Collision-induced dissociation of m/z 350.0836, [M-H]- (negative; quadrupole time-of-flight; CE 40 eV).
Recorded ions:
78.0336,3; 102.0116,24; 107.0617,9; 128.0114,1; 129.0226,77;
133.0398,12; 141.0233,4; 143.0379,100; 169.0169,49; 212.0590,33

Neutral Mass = 351.0905
Candidate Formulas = C13H22NO6PS (+0.9 ppm), C17H19Cl2N3O (+1.0 ppm), C10H20F3N3O3S2 (+3.0 ppm); 102 CHNOPSFCl formulas within 10 ppm
Formula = C17H19Cl2N3O
Precursor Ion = C17H18Cl2N3O-
Smiles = Clc1ccc(C2CC(NC(=O)Cn3nc(C)c(Cl)c3C)C2)cc1
